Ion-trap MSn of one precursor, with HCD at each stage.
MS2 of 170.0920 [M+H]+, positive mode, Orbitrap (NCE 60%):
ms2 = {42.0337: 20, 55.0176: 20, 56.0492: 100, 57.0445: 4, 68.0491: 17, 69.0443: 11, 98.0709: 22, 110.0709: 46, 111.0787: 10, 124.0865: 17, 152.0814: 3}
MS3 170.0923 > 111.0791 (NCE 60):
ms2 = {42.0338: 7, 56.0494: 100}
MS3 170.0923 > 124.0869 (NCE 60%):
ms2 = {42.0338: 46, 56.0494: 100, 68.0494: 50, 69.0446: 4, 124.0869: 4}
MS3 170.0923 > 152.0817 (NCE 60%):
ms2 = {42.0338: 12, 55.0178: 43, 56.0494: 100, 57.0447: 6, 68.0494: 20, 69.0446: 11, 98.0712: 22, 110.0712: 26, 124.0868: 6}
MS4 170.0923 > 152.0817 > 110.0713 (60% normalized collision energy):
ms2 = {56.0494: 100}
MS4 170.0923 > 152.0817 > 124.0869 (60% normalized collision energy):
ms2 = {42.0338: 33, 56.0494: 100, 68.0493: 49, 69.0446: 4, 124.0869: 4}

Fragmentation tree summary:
C7H12N3O2+ -(C2H3O2)-> C5H9N3+
C7H12N3O2+ -(CH2O2)-> C6H10N3+
C7H12N3O2+ -(H2O)-> C7H10N3O+ -(C2H2O)-> C5H8N3+
C7H12N3O2+ -(H2O)-> C7H10N3O+ -(CO)-> C6H10N3+
Which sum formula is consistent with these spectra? C7H11N3O2
Compound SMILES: Cc1nnc(CCC(=O)O)n1C
